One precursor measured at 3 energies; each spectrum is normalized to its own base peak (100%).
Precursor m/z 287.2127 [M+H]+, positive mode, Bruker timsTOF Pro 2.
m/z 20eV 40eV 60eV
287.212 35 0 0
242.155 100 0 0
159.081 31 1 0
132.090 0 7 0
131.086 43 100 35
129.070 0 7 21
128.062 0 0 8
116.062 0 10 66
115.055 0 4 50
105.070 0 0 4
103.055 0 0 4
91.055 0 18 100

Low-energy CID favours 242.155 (C16H20NO+), whereas high-energy CID favours 91.055 (C7H7+).
Q: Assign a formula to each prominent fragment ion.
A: 242.155 C16H20NO+, 159.081 C11H11O+, 131.086 C10H11+, 129.070 C10H9+, 116.062 C9H8+, 115.055 C9H7+, 91.055 C7H7+
Q: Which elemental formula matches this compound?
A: C18H26N2O
Q: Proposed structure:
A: Cc1cccc(C2(C(=O)NCC(C3CC3)N(C)C)CC2)c1
